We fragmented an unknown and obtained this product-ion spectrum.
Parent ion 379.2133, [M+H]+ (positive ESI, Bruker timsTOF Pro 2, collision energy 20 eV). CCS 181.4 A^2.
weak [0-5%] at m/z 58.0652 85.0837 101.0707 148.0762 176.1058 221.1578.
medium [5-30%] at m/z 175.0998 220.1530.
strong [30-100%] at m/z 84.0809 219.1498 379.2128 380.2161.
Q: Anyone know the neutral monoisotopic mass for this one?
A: 378.2056
Q: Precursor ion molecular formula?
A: C22H27N4O2+
Q: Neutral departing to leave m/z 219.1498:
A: C9H8N2O
Q: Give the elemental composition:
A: C22H26N4O2
Q: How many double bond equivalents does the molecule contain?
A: 12
Q: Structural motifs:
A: tertiary amine; aniline nitrogen; benzene ring
Q: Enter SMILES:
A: C1C(CN(C)Cc2nc(Cc3ccccc3)no2)Oc2ccccc2N1CC
